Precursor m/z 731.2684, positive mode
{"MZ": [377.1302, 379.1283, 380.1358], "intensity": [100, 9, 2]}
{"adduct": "[2M+Na]+", "neutral_mass": "354.1402", "formula": "C20H22N2O2S", "instrument": "Bruker timsTOF Pro 2", "collision_energy": "40 eV", "ccs": "273.1"}
